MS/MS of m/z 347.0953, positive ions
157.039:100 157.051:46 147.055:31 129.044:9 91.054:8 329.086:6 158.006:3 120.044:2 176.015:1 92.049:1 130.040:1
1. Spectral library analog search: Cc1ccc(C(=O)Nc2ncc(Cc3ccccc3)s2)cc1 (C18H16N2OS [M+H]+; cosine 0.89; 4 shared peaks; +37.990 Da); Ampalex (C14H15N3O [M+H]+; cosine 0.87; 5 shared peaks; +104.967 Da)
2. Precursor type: [M+H]+
3. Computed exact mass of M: 346.0888
4. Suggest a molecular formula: C19H14N4OS
5. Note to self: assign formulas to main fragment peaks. 329.086 C19H13N4S+, 157.039 C9H5N2O+, 129.044 C8H5N2+
6. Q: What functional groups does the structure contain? amide; benzene ring; thiazole
7. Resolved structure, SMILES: N(C(=O)c1ccc2nccnc2c1)c1ccccc1-c1csc(C)n1
8. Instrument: Orbitrap ID-X
9. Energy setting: NCE 60
